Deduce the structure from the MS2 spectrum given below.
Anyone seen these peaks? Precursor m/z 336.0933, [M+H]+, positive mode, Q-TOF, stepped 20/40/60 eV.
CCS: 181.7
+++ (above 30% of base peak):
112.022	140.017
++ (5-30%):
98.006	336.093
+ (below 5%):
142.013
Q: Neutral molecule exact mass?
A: 335.0859
Q: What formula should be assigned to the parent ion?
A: C16H19ClN3OS+
Q: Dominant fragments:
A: 140.017 C6H6NOS+, 112.022 C5H6NS+, 98.006 C4H4NS+
Q: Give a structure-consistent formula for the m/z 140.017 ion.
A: C6H6NOS+
Q: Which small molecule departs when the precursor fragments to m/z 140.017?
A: C10H13ClN2
Q: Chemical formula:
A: C16H18ClN3OS
Q: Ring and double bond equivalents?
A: 9
Q: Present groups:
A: amide, aniline nitrogen, benzene ring, piperazine, thiazole, aryl chloride
Q: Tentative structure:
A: O=C(CCc1nccs1)N1CCN(c2cccc(Cl)c2)CC1
